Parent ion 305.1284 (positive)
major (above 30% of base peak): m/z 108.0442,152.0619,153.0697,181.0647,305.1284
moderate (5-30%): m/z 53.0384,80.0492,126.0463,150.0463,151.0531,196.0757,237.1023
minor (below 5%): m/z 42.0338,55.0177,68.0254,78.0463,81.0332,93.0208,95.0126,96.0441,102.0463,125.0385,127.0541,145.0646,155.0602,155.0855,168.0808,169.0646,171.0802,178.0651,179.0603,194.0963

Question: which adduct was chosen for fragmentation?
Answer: [M+H]+
Question: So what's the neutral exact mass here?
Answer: 304.1212
Question: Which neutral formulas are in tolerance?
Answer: C19H16N2O2 (-0.2 ppm), C13H22Cl2N4 (-3.4 ppm), C16H17FN2O3 (-3.9 ppm); 22 CHNOPSFCl formulas within 5 ppm
Question: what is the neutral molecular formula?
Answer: C19H16N2O2
Question: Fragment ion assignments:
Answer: 181.0647 C13H9O+; 152.0619 C12H8+; 108.0442 C6H6NO+
Question: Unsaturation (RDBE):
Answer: 13
Question: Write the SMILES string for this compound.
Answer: CC(=NNC(=O)c1ccc(-c2ccccc2)cc1)c1ccco1
Question: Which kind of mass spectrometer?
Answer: Orbitrap ID-X, MSn scans merged into one pseudo-MS2
Question: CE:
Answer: NCE 20/30/40/60 merged
